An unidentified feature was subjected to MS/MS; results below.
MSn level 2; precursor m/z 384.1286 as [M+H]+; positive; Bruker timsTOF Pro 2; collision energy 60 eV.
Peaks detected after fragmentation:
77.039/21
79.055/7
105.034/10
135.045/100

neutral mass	383.1205
diagnostic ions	135.045 = methylenedioxybenzyl or methoxybenzoyl
formula	C16H16F3N5O3
smiles	O=C(CN1CCn2c(nnc2C(F)(F)F)C1)NCc1ccc2c(c1)OCO2
